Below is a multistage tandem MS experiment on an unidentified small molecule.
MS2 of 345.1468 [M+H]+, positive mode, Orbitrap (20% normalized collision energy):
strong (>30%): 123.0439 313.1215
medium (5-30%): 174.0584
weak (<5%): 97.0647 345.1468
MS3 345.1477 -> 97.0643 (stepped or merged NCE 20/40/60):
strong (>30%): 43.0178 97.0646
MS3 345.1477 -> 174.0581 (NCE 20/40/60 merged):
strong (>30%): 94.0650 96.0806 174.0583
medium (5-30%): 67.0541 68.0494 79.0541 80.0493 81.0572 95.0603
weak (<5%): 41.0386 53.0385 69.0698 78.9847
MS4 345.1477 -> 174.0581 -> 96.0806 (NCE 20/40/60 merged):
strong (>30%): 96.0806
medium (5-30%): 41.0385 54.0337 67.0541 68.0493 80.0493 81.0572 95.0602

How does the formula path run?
C15H25N2O5S+ -(C9H16N2O4S)-> C6H9O+
C15H25N2O5S+ -(C8H13NO3)-> C7H12NO2S+ -(CH2O2S)-> C6H10N+
1. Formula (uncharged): C15H24N2O5S
2. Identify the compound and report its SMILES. S(C)(=O)(=O)N1CCC(CNC(=O)c2cc(C)oc2C)(OC)CC1
